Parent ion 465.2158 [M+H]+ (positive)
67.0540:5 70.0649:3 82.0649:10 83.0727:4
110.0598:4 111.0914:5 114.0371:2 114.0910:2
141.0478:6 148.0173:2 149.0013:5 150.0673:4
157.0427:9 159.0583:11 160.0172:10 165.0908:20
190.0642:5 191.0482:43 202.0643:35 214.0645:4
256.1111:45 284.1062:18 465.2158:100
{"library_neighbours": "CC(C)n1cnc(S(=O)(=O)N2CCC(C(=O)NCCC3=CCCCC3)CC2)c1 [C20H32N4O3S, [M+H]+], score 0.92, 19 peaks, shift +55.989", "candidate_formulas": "C22H32N4O5S (-1.8 ppm), C22H35ClF2N2O2S (+2.0 ppm), C15H38ClN6O4PS (-3.5 ppm), C24H42Cl2S2 (-4.3 ppm), C17H36O14 (-4.3 ppm); 108 CHNOPSFCl formulas within 5 ppm", "formula": "C22H32N4O5S", "fragments": "256.1111 C11H18N3O2S+, 202.0643 C7H12N3O2S+, 191.0482 C6H11N2O3S+", "name": "N-[2-(3,4-DIMETHOXYPHENYL)ETHYL]-1-{[1-(PROPAN-2-YL)-1H-IMIDAZOL-4-YL]SULFONYL}PIPERIDINE-4-CARBOXAMIDE", "smiles": "COc1ccc(CCNC(=O)C2CCN(S(=O)(=O)c3cn(C(C)C)cn3)CC2)cc1OC", "instrument": "Orbitrap ID-X", "collision_energy": "NCE 20/45/60 merged"}
